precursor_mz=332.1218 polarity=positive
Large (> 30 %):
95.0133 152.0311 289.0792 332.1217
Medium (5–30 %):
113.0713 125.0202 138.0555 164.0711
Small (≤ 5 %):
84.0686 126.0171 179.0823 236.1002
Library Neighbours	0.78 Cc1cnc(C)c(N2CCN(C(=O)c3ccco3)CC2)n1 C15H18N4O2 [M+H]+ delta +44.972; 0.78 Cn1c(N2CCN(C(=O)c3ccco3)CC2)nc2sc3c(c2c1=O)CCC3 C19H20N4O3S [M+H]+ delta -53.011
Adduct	[M+H]+
Candidate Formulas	C16H20ClF2NO2 (-1.6 ppm), C17H15F2N3O2 (+3.9 ppm), C11H18ClN7O3 (-4.4 ppm), C14H22ClN3O2S (+7.2 ppm); 59 CHNOPSFCl formulas within 10 ppm
Formula	C17H15F2N3O2
Fragments	289.0792 C15H11F2N2O2+; 164.0711 C9H10NO2+; 152.0311 C8H4F2N+; 138.0555 C7H8NO2+; 125.0202 C7H3F2+; 113.0713 C5H9N2O+; 95.0133 C5H3O2+
Groups	amide, tertiary amine, nitrile, benzene ring, piperazine, furan, aryl fluoride
Smiles	N#Cc1cc(CN2CCN(C(=O)c3ccco3)CC2)c(F)cc1F
Instrument	Bruker timsTOF Pro 2
Collision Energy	20/40/60 eV combined
